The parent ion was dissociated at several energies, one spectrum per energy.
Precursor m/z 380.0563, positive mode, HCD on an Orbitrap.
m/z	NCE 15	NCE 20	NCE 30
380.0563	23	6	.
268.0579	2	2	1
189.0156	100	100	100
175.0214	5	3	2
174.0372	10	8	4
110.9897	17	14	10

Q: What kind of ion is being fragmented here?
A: [M+H-H2O]+
Q: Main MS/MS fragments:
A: 189.0156 C8H4F3O2+
Q: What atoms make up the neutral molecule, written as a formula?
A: C18H14F3NO4S
Q: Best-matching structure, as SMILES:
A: O=C(NCC(O)c1ccc(-c2cccs2)o1)c1ccc(OC(F)(F)F)cc1
